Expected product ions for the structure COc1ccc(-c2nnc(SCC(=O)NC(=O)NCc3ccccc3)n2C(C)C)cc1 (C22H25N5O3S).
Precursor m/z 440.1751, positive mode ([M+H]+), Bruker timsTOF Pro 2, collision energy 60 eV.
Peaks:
134.061 1.00 [C8H8NO+] | 220.055 0.57 [C10H10N3OS+] | 133.053 0.48 | 135.045 0.24 | 206.039 0.17 [C9H8N3OS+] | 161.072 0.16 [C9H9N2O+] | 207.046 0.13 | 91.055 0.11 [C7H7+]
